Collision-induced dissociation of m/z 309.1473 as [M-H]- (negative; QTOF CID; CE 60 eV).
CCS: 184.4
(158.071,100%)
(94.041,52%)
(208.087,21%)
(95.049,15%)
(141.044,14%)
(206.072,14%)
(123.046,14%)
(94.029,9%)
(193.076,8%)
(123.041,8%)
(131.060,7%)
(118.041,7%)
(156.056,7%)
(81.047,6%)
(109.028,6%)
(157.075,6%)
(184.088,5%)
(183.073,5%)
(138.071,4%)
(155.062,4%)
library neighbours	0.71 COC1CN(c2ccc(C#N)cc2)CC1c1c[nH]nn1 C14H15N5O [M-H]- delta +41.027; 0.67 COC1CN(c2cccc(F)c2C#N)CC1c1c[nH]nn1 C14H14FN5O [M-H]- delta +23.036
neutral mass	310.1542
formula	C16H18N6O
precursor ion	C16H17N6O-
fragments	208.087 C13H10N3-, 206.072 C13H8N3-, 193.076 C13H9N2-, 158.071 C9H8N3-, 141.044 C9H5N2-, 131.060 C8H7N2-, 118.041 C6H4N3-, 94.041 C4H4N3-
groups	methoxy, nitrile, pyridine, pyrrolidine
smiles	COC1CN(c2nc3c(cc2C#N)CCC3)CC1c1c[nH]nn1
